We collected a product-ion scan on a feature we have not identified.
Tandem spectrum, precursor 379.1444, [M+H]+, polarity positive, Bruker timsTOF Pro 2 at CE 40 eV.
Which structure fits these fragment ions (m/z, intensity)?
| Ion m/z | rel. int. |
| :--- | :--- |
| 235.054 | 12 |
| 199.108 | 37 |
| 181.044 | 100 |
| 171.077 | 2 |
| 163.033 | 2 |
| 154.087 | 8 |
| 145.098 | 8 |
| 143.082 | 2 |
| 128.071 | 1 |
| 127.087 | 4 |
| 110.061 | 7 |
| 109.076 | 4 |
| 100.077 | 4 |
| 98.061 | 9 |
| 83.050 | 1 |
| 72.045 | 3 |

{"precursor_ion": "C17H23N4O4S+", "formula": "C17H22N4O4S", "rdbe": "9", "smiles": "Cc1sc2ncn(CCC(=O)N3CCC(O)(C(N)=O)CC3)c(=O)c2c1C"}
